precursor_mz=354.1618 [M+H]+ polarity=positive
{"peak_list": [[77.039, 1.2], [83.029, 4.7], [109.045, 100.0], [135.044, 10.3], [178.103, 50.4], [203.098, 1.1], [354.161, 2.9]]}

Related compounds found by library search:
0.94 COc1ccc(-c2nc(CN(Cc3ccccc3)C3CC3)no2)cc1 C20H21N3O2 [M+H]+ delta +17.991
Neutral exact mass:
353.1540
Neutral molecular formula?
C20H20FN3O2
Key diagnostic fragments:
109.045 = fluorobenzyl
Rings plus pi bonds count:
12
Deduced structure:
COc1ccc(-c2nc(CN(Cc3ccccc3F)C3CC3)no2)cc1
Name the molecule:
N-[(2-fluorophenyl)methyl]-N-{[5-(4-methoxyphenyl)-1,2,4-oxadiazol-3-yl]methyl}cyclopropanamine
MS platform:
Bruker timsTOF Pro 2
Collision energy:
20/40/60 eV combined
Collision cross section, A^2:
182.8
